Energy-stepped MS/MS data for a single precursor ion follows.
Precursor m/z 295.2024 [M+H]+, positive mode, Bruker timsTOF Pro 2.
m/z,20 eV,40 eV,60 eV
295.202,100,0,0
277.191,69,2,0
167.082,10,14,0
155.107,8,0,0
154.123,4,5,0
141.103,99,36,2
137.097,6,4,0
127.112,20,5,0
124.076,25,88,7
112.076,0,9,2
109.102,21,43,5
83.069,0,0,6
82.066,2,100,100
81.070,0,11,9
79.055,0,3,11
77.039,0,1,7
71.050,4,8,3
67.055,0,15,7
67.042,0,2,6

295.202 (C16H27N2O3+) rules the low-energy spectrum, and 82.066 (C5H8N+) rules the high-energy one.
- Elemental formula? C16H26N2O3
- SMILES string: Cc1noc(C)c1CCNC(=O)C1CCCOC1C(C)C
